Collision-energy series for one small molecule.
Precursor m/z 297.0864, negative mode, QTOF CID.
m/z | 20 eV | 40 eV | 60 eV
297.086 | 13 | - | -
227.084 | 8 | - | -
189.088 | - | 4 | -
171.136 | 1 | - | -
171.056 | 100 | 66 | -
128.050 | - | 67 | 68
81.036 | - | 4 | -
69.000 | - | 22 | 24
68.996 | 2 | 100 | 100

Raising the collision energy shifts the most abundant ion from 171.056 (C10H7N2O-) to 68.996 (CF3-).
adduct: [M-H]-
fragments: 171.056 C10H7N2O-, 128.050 C9H6N-, 68.996 CF3-
formula: C14H13F3N2O2
name: N-(4,4,4-trifluoro-3-hydroxybutyl)quinoline-4-carboxamide
smiles: O=C(NCCC(O)C(F)(F)F)c1ccnc2ccccc12
